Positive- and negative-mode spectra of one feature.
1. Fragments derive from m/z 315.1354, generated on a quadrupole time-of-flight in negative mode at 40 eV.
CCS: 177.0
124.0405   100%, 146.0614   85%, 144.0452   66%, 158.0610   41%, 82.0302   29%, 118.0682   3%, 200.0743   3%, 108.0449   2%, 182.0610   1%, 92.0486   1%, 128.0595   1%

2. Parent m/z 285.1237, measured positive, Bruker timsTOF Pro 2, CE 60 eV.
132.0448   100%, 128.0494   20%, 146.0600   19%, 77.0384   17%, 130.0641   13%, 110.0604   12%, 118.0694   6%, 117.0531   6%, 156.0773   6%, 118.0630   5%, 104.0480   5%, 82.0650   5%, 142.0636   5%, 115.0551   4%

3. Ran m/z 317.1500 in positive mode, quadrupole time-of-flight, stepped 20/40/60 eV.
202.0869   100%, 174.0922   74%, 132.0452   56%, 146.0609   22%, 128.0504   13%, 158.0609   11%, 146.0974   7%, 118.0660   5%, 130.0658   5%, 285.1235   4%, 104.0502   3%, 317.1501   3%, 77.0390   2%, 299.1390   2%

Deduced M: 316.1427 from 315.1354 as [M-H]-; 316.1426 from 285.1237 as [M+H-CH3OH]+; 316.1427 from 317.1500 as [M+H]+.
What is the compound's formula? C17H20N2O4. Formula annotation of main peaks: from the [M-H]- precursor, 146.0614 C9H8NO-, 124.0405 C6H6NO2-, 82.0302 C4H4NO-. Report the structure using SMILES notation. COC(=O)C1(NC(=O)CCC2Cc3ccccc3NC2=O)CC1. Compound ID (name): methyl 1-[3-(2-oxo-1,2,3,4-tetrahydroquinolin-3-yl)propanamido]cyclopropane-1-carboxylate.
